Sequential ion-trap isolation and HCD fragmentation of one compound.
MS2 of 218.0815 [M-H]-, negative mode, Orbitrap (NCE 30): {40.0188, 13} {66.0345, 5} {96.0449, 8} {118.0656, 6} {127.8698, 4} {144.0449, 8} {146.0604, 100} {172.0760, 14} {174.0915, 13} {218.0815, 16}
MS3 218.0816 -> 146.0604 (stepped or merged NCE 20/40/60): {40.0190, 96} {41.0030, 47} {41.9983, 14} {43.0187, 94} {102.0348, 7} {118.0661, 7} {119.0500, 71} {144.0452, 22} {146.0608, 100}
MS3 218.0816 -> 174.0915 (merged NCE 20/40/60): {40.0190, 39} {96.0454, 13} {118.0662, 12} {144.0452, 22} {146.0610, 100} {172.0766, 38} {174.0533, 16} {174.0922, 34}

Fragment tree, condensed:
C12H12NO3- -(C3H4O2)-> C9H8NO-
C12H12NO3- -(CO2)-> C11H12NO-
1. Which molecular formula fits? C12H13NO3
2. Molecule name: 1-benzoylpyrrolidine-2-carboxylic acid
3. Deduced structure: O=C(O)C1CCCN1C(=O)c1ccccc1
